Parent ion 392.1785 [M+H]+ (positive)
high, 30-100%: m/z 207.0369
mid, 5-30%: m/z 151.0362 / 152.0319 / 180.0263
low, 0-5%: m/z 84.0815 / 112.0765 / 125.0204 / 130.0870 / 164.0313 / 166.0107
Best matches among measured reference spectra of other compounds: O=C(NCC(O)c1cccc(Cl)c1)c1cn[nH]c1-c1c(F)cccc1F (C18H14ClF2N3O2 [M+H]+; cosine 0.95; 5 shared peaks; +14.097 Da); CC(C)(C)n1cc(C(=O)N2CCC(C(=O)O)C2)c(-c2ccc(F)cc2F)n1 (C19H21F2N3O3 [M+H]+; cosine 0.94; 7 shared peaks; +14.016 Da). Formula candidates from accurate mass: C20H23F2N3O3 (+1.2 ppm), C23H22FN3O2 (+4.1 ppm), C16H29ClF3NO4 (-6.4 ppm), C14H30FNO8S (+9.2 ppm), C17H27ClFN3O4 (+9.7 ppm); 96 CHNOPSFCl formulas within 10 ppm. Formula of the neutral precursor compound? C20H23F2N3O3. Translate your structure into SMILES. CC(C)(C)n1cc(C(=O)N2CCC(C(=O)O)CC2)c(-c2ccc(F)cc2F)n1. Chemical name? 1-[1-tert-butyl-3-(2,4-difluorophenyl)-1H-pyrazole-4-carbonyl]piperidine-4-carboxylic acid. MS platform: Bruker timsTOF Pro 2. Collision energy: 60 eV. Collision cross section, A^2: 194.2.
